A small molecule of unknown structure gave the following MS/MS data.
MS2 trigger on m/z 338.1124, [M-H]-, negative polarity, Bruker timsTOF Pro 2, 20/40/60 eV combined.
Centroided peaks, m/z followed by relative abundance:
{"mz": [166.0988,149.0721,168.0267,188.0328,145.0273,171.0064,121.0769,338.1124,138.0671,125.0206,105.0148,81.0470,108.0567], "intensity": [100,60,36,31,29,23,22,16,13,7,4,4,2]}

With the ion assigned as [M-H]-, the free molecule has mass 338.1124 + 1.0073 = 339.1197.
64 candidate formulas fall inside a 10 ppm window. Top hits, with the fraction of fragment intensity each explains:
C16H16F3N3O2 +0.6 ppm, 100%
C9H16F3N9S -1.4 ppm, 100%
C11H14FN9O3 -2.0 ppm, 100%
C13H17F4N3O3 -2.7 ppm, 100%
C9H13F4N9O +5.2 ppm, 100%
Fragment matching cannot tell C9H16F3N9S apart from C16H16F3N3O2; the correct formula is C16H16F3N3O2 (+0.6 ppm, RDBE 9).
Candidate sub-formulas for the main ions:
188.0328 C8H5F3NO-, loss of C8H10N2O
168.0267 C8H4F2NO-, loss of C8H11FN2O
166.0988 C8H12N3O-, loss of C8H3F3O
149.0721 C8H9N2O-, loss of C8H6F3NO
145.0273 C7H4F3-, loss of C9H11N3O2
Which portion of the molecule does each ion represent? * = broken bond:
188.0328 *NC(=O)Cc1cc(F)c(F)cc1F
166.0988 *NC1(c2nc(C)c[nH]2)CCOC1
149.0721 *C1(c2nc(C)c[nH]2)CCOC1
145.0273 *Cc1cc(F)c(F)cc1F
The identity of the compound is Cc1c[nH]c(C2(NC(=O)Cc3cc(F)c(F)cc3F)CCOC2)n1, formula C16H16F3N3O2.
